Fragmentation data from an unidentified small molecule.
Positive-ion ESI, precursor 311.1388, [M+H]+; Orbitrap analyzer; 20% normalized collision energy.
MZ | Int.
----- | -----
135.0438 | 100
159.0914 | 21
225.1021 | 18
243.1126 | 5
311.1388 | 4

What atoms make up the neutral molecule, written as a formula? C18H18N2O3. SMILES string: COc1cccc(C(=O)N2c3ccccc3NC(=O)CC2C)c1. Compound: 5-(3-methoxybenzoyl)-4-methyl-1,3,4,5-tetrahydro-2H-1,5-benzodiazepin-2-one.
